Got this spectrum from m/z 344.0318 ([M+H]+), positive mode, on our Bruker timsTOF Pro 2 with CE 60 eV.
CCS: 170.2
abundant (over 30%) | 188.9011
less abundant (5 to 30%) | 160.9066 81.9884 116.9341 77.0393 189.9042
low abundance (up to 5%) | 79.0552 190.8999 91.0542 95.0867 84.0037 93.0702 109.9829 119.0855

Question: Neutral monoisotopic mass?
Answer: 343.0242
Question: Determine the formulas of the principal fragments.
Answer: 188.9011 C5H2BrOS+; 160.9066 C4H2BrS+; 81.9884 C4H2S+; 79.0552 C6H7+; 77.0393 C6H5+
Question: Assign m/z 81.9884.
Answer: C4H2S+
Question: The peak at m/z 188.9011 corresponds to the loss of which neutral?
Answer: C9H17NO
Question: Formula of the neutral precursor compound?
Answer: C14H18BrNO2S
Question: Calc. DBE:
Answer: 6
Question: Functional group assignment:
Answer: amide, thiophene, aryl bromide
Question: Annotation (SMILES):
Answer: O=C(NCC1CCC12CCOCC2)c1cc(Br)cs1
